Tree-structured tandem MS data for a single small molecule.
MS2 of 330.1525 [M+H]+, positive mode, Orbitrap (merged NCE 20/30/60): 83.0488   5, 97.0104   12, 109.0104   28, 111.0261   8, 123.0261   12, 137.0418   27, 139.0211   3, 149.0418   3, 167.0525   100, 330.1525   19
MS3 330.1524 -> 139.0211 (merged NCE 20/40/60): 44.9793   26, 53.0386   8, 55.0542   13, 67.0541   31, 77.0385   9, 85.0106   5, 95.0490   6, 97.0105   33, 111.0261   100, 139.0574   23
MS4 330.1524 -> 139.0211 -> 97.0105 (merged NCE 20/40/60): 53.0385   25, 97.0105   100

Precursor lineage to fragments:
C19H24NO2S+ -(C12H17NO)-> C7H7OS+ -(C2H2O)-> C5H5S+
Molecular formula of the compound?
C19H23NO2S
Structure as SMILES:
Cc1cc(C)c(NC(=O)C2(c3cccs3)CCOCC2)c(C)c1
